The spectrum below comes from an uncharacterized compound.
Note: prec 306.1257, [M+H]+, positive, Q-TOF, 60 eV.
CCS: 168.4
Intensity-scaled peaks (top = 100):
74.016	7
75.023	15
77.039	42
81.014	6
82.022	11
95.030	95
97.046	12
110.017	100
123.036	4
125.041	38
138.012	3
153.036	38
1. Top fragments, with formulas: 153.036 C8H6FO2+, 125.041 C7H6FO+, 97.046 C6H6F+, 95.030 C6H4F+, 82.022 C5H3F+, 81.014 C5H2F+, 75.023 C6H3+
2. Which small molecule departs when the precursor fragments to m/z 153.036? C7H11N3O
3. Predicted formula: C15H16FN3O3
4. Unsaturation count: 9
5. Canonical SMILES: COc1cccc(C(=O)N2CCC(c3nc(C)no3)C2)c1F
6. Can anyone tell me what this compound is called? 5-[1-(2-fluoro-3-methoxybenzoyl)pyrrolidin-3-yl]-3-methyl-1,2,4-oxadiazole
